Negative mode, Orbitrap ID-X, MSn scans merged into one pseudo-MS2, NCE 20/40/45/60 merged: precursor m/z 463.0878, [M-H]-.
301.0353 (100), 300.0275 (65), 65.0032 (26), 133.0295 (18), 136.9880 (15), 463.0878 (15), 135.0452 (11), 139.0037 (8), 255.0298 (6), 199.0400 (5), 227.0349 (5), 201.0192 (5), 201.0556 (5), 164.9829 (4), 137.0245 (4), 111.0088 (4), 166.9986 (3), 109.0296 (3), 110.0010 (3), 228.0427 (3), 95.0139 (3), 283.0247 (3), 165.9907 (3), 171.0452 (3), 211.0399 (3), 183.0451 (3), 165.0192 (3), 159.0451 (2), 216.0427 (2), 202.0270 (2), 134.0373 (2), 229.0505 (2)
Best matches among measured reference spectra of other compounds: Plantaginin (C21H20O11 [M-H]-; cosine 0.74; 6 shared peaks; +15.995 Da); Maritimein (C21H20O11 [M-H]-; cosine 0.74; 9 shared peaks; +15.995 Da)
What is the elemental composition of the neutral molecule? C21H20O12
Q: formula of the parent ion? C21H19O12-
Interpreted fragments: 301.0353 C15H9O7-, 300.0275 C15H8O7-, 135.0452 C8H7O2-, 133.0295 C8H5O2-, 65.0032 C4HO-
Hydrogen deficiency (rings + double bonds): 12
State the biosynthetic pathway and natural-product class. Shikimates and Phenylpropanoids / Flavonoids / Flavones
Identify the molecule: 6-Hydroxyluteolin 7-glucoside
Inferred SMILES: O=c1cc(-c2ccc(O)c(O)c2)oc2cc(OC3OC(CO)C(O)C(O)C3O)c(O)c(O)c12
In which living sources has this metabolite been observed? Globularia alypum, Salvia rosmarinus, Salvia officinalis
